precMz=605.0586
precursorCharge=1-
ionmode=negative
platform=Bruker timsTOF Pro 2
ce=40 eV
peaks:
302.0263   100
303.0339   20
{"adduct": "[2M-H]-", "formula": "C12H14ClNO4S", "fragments": "302.0263 C12H13ClNO4S-"}
